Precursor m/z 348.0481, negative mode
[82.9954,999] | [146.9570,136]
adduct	[M-H]-
formula	C15H15N3O3S2
precursor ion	C15H14N3O3S2-
smiles	c1ccccc1-n1c(=O)c(NS(=O)(=O)c2cccs2)c(C)n1C
instrument	Orbitrap ID-X
collision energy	NCE 60
